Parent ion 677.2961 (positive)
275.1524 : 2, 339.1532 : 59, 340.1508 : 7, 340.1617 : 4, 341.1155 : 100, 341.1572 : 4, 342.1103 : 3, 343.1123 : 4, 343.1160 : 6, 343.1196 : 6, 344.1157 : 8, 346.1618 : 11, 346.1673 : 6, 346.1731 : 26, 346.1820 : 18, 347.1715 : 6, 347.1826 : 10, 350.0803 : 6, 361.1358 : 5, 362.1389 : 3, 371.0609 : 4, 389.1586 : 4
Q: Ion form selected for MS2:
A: [2M+H]+
Q: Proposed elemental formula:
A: C17H20F2N2O3
Q: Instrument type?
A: Bruker timsTOF Pro 2
Q: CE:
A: 20 eV
Q: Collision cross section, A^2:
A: 252.7
